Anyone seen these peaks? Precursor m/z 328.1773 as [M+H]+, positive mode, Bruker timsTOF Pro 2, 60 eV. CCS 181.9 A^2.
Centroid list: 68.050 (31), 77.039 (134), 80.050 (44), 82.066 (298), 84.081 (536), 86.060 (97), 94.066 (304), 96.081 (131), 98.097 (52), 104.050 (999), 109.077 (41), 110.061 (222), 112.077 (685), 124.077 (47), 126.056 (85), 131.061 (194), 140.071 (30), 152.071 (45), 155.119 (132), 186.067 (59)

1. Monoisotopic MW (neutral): 327.1695
2. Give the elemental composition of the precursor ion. C17H22N5O2+
3. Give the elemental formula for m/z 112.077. C6H10NO+
4. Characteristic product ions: 84.081 = tetrahydropyridinium (piperidine type), 77.039 = phenyl
5. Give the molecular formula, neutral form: C17H21N5O2
6. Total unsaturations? 10
7. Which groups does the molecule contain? amide, benzene ring, piperidine
8. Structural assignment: CNC(=O)C1CCCN(C(=O)Cn2cnc(-c3ccccc3)n2)C1
